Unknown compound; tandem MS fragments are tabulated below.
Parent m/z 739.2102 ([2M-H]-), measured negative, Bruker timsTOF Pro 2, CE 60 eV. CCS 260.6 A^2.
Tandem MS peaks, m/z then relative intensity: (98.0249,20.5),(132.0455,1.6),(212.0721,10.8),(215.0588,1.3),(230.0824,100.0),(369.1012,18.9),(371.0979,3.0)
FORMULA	C20H19ClN2O3
GROUPS	amide, lactam, phenol, benzene ring, aryl chloride
SMILES	O=C(C1CC(=O)N(c2ccccc2Cl)C1)N1CCc2c(O)cccc2C1
